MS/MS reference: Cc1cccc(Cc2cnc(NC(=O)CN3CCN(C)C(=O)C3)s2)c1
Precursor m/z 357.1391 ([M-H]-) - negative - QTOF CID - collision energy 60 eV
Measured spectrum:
mass=97.9934 y=1.00 label=C3H2N2S-, mass=167.0934 y=0.15, mass=195.0892 y=0.58
CCS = 198.6
